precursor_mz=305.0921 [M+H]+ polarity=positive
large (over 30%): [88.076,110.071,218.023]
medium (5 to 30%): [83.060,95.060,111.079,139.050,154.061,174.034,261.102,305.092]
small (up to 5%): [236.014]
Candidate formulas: C18H12N2O3 (+0.1 ppm), C9H14FN6O3P (-0.3 ppm), C11H17F4O3P (-1.1 ppm), C10H16N4O5S (+2.2 ppm); 31 CHNOPSFCl formulas within 5 ppm. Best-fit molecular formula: C10H16N4O5S. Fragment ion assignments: 261.102 C9H17N4O3S+; 218.023 C6H8N3O4S+; 174.034 C5H8N3O2S+; 154.061 C6H8N3O2+; 139.050 C6H7N2O2+; 110.071 C5H8N3+; 95.060 C5H7N2+; 88.076 C4H10NO+. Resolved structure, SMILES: Cn1nccc1C(NS(=O)(=O)N1CCOCC1)C(=O)O. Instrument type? Orbitrap ID-X. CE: 15% (normalized).
